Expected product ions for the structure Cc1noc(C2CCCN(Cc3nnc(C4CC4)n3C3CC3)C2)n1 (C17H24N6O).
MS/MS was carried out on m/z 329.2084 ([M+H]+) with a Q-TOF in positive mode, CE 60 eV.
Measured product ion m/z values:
69.0455 (47.1%) "C3H5N2+", 80.0503 (12.7%) "C5H6N+", 81.0341 (18.1%), 81.0581 (12.0%) "C5H7N+", 83.0248 (46.5%) "C3H3N2O+", 94.0660 (24.2%) "C6H8N+", 96.0815 (83.4%) "C6H10N+", 109.0764 (16.2%) "C6H9N2+", 111.0560 (11.2%) "C5H7N2O+", 124.0764 (72.0%) "C7H10NO+", 137.0719 (75.6%) "C7H9N2O+", 180.1139 (100.0%) "C9H14N3O+"
